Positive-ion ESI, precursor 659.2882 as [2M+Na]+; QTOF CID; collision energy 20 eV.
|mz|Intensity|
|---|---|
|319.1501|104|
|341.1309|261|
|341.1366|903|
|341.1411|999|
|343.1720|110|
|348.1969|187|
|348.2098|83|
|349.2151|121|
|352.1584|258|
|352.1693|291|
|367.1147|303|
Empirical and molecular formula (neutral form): C16H19FN4O2.
